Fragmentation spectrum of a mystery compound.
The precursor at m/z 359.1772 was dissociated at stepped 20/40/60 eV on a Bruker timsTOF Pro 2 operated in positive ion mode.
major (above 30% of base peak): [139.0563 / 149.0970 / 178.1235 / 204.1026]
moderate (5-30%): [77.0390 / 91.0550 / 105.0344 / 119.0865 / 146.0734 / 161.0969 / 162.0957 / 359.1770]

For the [M+H]+ case the neutral comes to 359.1772 - 1.0073 = 358.1699 Da.
Elemental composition C20H23FN2O3 (+1.8 ppm, RDBE 10), picked from 67 formulas within 10 ppm.
The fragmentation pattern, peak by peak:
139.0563 C8H8FO+, loss of C12H16N2O2
77.0390 C6H5+, loss of C14H19FN2O3; phenyl
Which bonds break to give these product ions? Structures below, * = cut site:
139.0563 *Cc1ccc(OC)c(F)c1
The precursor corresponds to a C20H23FN2O3 species with structure COc1ccc2c(c1)CCN(C(=O)NCc1ccc(OC)c(F)c1)CC2.
